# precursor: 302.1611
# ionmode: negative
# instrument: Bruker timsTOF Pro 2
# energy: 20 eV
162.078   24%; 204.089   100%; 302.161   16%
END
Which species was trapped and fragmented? [M-H]-
Candidate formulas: C10H21F4N5O (+0.5 ppm), C10H22ClN9 (-1.0 ppm), C15H21N5O2 (-3.8 ppm), C15H26FNO2S (+5.1 ppm); 16 CHNOPSFCl formulas within 10 ppm
State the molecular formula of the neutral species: C15H21N5O2
Label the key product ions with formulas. 204.089 C9H10N5O-; 162.078 C7H8N5-
Substructure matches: amide; alcohol; imidazole; pyrazole
Write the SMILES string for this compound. Cn1ccnc1-c1cc(NC(=O)CC2(O)CCCCC2)[nH]n1
